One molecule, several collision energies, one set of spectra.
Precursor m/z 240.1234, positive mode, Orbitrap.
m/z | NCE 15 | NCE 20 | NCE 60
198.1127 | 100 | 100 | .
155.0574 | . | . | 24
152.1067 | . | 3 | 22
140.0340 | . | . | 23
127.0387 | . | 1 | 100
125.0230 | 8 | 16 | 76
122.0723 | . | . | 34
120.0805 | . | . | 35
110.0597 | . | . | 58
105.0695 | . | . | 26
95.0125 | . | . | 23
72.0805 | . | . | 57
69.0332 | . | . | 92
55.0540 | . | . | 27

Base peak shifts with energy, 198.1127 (C10H16NO3+) first, then 127.0387 (C6H7O3+) at the top of the ramp.
ADDUCT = [M+H]+
FORMULA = C12H17NO4
CLASS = Pyrans / Pyranones and derivatives
NP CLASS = Polyketides / Cyclic polyketides / 2-pyrone derivatives
SMILES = c1(OC)cc(C(NC(C)=O)C(C)C)oc(=O)c1
NAME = Campyrone C
REPORTED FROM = Aspergillus niger
